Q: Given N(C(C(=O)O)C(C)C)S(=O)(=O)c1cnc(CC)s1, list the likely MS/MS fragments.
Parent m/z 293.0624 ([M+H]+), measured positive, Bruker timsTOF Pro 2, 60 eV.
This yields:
80.0498/32
86.0060/65
96.9980/27
99.0141/383
112.0220/105
113.0297/999
177.9869/108
193.0104/69
CCS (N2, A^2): 164.3
